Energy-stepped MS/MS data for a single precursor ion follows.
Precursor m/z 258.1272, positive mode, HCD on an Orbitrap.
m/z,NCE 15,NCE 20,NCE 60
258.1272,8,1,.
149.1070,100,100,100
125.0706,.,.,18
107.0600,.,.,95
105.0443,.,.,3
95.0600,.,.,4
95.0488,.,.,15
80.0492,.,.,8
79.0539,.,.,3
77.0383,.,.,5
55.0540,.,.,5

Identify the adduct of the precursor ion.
[M+H]+
Which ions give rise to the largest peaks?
149.1070 C9H13N2+; 107.0600 C6H7N2+
Which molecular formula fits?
C11H19N3O2S
Predicted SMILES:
CCS(=O)(=O)NC(C)c1cc2n(n1)CCCC2
